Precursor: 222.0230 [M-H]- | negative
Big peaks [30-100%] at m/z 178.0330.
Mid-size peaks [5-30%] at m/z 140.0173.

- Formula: C10H9NO3S
- Main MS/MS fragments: 178.0330 C9H8NOS-; 140.0173 C6H6NOS-
- Give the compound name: 2-methyl-3-oxo-3,4-dihydro-2H-1,4-benzothiazine-6-carboxylic acid
- Structure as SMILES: S1c2ccc(C(=O)O)cc2NC(=O)C1C
- Which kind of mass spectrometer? Orbitrap ID-X
- Which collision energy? NCE 30
